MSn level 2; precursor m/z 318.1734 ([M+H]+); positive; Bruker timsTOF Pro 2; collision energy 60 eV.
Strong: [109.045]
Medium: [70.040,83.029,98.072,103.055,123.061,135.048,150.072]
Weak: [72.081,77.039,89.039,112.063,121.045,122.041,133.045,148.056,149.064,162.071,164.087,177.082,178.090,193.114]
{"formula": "C16H20FN5O", "smiles": "CCn1nncc1CN1CCN(Cc2cccc(F)c2)C(=O)C1"}
